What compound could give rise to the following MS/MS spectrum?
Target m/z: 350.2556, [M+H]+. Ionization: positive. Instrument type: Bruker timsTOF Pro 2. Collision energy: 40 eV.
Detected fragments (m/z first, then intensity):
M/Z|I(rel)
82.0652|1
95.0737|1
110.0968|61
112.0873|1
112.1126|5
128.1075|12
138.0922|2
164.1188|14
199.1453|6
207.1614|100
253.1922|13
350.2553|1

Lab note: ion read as [M+H]+, so M = 350.2556 - 1.0073 = 349.2483 Da.
Candidates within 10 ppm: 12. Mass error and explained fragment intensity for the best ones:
C18H31N5O2 +1.6 ppm, 100%
C15H32FN5O3 -1.7 ppm, 100%
C16H36N3O3P -3.2 ppm, 93%
Coverage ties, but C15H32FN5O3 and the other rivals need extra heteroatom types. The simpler C18H31N5O2 is right (+1.6 ppm; RDBE 6).
Fragment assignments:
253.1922 C14H25N2O2+, loss of C4H7N3
207.1614 C11H19N4+, loss of C7H13NO2
199.1453 C10H19N2O2+, loss of C8H13N3
164.1188 C9H14N3+, loss of C9H18N2O2
128.1075 C7H14NO+, loss of C11H18N4O
112.1126 C7H14N+, loss of C11H18N4O2
110.0968 C7H12N+, loss of C11H20N4O2
Annotated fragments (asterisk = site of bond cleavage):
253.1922 *CC1CCCN(CC(=O)N2CCOC(CC)C2)C1
207.1614 *CN1CCCC(Cn2nc(C)nc2C)C1
128.1075 *C(=O)CN1CCCC(*)C1
112.1126 *CC1CCCN(C*)C1
Conclusion: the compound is CCC1CN(C(=O)CN2CCCC(Cn3nc(C)nc3C)C2)CCO1, formula C18H31N5O2.
